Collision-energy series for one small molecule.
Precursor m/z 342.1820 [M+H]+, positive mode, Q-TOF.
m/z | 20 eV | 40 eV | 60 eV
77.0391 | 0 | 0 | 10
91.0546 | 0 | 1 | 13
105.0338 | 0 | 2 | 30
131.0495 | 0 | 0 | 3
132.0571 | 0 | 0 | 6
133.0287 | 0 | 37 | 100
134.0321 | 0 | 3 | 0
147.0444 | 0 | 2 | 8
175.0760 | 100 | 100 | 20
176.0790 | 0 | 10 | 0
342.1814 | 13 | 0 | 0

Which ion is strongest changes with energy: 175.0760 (C11H11O2+) at the low end, 133.0287 (C8H5O2+) at the high end.
1. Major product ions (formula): 175.0760 C11H11O2+, 133.0287 C8H5O2+, 105.0338 C7H5O+, 91.0546 C7H7+
2. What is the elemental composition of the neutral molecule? C19H23N3O3
3. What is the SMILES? CCc1nc(C2CCCN2C(=O)c2cccc3c2OC(C)C3C)no1
